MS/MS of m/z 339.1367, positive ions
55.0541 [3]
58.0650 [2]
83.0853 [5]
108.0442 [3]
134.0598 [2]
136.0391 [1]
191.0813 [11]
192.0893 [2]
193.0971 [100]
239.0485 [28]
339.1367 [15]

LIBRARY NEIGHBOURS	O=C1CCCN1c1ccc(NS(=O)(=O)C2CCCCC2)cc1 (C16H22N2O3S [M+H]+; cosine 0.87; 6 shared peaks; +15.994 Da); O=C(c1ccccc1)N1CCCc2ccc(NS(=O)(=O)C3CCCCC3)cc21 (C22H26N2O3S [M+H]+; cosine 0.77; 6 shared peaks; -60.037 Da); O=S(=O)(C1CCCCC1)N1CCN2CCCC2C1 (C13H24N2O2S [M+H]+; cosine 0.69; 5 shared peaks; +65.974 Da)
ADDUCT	[M+H]+
NEUTRAL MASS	338.1300
CANDIDATE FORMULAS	C14H24FO6P (-0.1 ppm), C11H20ClF5N4 (-0.7 ppm), C16H22N2O4S (-1.8 ppm), C18H23ClO4 (+2.8 ppm); 34 CHNOPSFCl formulas within 5 ppm
FORMULA	C16H22N2O4S
FRAGMENTS	239.0485 C10H11N2O3S+, 193.0971 C10H13N2O2+, 191.0813 C10H11N2O2+, 83.0853 C6H11+
SMILES	C1(=O)c2cc(NS(=O)(=O)C3CCCCC3)ccc2OCCN1C
INSTRUMENT	Orbitrap ID-X
COLLISION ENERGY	30% (normalized)
